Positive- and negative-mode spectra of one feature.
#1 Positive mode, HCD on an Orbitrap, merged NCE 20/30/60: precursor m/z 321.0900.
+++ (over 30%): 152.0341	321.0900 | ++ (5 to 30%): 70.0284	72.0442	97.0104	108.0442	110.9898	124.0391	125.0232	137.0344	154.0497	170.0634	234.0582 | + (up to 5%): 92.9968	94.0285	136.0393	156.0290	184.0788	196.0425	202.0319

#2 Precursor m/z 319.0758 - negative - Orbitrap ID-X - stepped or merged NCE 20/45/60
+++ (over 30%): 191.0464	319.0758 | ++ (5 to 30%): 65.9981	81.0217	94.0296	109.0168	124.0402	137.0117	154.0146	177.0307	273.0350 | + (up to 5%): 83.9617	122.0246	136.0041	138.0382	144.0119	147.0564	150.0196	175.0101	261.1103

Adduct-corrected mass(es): 320.0827 from 321.0900 as [M+H]+; 320.0831 from 319.0758 as [M-H]-.
Which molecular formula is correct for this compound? C15H16N2O4S
For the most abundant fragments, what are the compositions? from the [M+H]+ precursor, 170.0634 C8H12NOS+, 152.0341 C7H6NO3+, 137.0344 C6H5N2O2+, 110.9898 C5H3OS+, 70.0284 C3H4NO+
Tentative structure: COc1cc(=O)[nH]cc1C(=O)N1CCOC(c2ccsc2)C1
